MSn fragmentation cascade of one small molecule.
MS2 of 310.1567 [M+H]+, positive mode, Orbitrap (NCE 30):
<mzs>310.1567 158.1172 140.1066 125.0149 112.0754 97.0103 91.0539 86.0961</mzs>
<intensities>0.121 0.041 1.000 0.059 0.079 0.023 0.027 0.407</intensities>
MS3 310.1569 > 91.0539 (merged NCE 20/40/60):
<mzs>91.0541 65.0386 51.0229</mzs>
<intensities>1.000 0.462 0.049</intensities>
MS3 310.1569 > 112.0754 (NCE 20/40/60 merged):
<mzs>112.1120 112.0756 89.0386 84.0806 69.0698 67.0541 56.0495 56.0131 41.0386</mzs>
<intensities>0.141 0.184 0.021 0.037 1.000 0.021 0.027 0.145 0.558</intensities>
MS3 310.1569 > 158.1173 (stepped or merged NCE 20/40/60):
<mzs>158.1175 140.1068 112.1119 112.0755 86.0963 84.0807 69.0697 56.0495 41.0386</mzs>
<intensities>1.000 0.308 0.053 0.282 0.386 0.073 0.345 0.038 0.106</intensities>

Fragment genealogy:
C17H25ClNO2+ -(C10H18ClNO2)-> C7H7+
C17H25ClNO2+ -(C11H15ClO)-> C6H10NO+
C17H25ClNO2+ -(C9H9Cl)-> C8H16NO2+
FORMULA	C17H24ClNO2
SMILES	O=C(CCOCCCc1ccc(Cl)cc1)N1CCCCC1
